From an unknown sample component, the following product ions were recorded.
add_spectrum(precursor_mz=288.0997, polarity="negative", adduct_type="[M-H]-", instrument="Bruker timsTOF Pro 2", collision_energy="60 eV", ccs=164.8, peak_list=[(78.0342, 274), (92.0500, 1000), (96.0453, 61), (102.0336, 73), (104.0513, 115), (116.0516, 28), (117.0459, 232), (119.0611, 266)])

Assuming [M-H]-, subtracting the adduct gives 288.0997 + 1.0073 = 289.1070 Da for the neutral.
Formula: C14H15N3O4, +2.5 ppm, RDBE 9 (one of 32 candidates at 10 ppm).
Can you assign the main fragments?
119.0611 C7H7N2-, loss of C7H7NO4
117.0459 C7H5N2-, loss of C7H9NO4
104.0513 C7H6N-, loss of C7H8N2O4
102.0336 C7H4N-, loss of C7H10N2O4
96.0453 C5H6NO-, loss of C9H8N2O3
92.0500 C6H6N-, loss of C8H8N2O4
78.0342 C5H4N-, loss of C9H10N2O4
Match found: C14H15N3O4 / Cc1onc(C)c1C(=O)NC(Cc1ccncc1)C(=O)O
